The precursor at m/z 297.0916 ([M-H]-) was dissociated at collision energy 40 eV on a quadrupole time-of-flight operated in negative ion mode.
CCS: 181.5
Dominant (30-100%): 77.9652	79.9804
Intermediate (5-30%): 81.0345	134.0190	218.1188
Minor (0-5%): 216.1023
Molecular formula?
C13H18N2O4S
Top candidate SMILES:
Cc1oc(S(N)(=O)=O)cc1C(=O)NCC1CC=CCC1
